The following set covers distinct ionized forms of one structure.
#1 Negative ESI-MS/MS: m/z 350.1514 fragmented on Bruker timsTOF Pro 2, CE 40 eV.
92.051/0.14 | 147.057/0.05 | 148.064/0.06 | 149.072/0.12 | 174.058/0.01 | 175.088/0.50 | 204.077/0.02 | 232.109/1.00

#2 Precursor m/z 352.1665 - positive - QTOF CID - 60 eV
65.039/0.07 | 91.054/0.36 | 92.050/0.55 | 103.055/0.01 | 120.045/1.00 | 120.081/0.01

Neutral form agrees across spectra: 351.1587 from 350.1514 as [M-H]-; 351.1592 from 352.1665 as [M+H]+.
1. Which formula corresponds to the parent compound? C20H21N3O3
2. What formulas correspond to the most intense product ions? from the [M-H]- precursor, 232.109 C12H14N3O2-; 175.088 C10H11N2O-; 149.072 C8H9N2O-; 148.064 C8H8N2O-; 92.051 C6H6N-
3. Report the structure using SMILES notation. O=C(Cc1ccccc1)NCC(=O)Nc1ccc(C(=O)NC2CC2)cc1
